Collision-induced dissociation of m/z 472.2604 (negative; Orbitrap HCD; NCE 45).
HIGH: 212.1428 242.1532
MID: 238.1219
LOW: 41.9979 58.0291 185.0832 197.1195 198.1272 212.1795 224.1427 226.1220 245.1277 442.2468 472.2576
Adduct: [M-H]-
Candidate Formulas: C29H35N3O3 (-0.3 ppm), C29H38ClF2N (+3.4 ppm), C28H40ClNO3 (-4.2 ppm); 57 CHNOPSFCl formulas within 5 ppm
Formula: C29H35N3O3
Precursor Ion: C29H34N3O3-
Groups: amide; lactam; benzene ring; indole
Smiles: CCc1cccc2c3c([nH]c12)C(CC)(CC(=O)NCC1CC(=O)N(Cc2ccccc2)C1)OCC3
